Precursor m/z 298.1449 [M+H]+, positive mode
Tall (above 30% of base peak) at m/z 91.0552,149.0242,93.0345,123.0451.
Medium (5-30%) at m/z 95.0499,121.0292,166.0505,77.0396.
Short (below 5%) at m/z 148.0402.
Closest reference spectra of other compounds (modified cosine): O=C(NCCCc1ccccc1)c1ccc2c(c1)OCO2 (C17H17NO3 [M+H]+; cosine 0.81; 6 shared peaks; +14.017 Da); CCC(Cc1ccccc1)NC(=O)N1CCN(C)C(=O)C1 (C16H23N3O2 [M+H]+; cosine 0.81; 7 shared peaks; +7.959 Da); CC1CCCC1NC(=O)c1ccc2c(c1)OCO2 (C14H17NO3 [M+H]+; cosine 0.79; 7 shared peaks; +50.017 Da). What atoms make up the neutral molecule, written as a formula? C18H19NO3. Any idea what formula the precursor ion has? C18H20NO3+. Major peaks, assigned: 166.0505 C8H8NO3+; 149.0242 C8H5O3+; 123.0451 C7H7O2+; 121.0292 C7H5O2+; 95.0499 C6H7O+; 93.0345 C6H5O+; 91.0552 C7H7+; 77.0396 C6H5+. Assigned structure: CC(CCc1ccccc1)NC(=O)c1ccc2c(c1)OCO2. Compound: N-(4-phenylbutan-2-yl)-1,3-dioxaindane-5-carboxamide. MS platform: Bruker timsTOF Pro 2. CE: 40 eV. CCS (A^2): 165.8.
